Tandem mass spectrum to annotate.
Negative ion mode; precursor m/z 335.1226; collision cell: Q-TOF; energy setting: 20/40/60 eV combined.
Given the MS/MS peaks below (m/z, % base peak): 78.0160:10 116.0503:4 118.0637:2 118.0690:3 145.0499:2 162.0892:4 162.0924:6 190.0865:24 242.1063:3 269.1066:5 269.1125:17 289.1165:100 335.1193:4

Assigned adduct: [M+HCOO]-. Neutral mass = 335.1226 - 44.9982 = 290.1244 Da.
Q: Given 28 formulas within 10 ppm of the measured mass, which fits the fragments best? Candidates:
C13H17F3N2O2 +0.6 ppm, 98%
C6H14F4N8O +6.0 ppm, 100%
C9H13F3N8 +9.9 ppm, 100%
Explained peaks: C13H17F3N2O2 ties C9H13F3N8. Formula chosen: C13H17F3N2O2 (+0.6 ppm, RDBE 5).
Reading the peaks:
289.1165 C13H16F3N2O2-, loss of formic acid from the adduct (CH2O2)
190.0865 C11H12NO2-, loss of C3H6F3NO2
162.0924 C10H12NO-, loss of C4H6F3NO3
116.0503 C8H6N-, loss of C6H12F3NO4
78.0160 C2H2F2N-, loss of C12H16FNO4
Suggested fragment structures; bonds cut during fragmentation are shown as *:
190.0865 *C(=O)NCc1ccc(COCC)cc1
162.0924 *NCc1ccc(COCC)cc1
116.0503 *Cc1ccc(CN*)cc1
Spectrum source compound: CCOCc1ccc(CNC(=O)NCC(F)(F)F)cc1, C13H17F3N2O2.
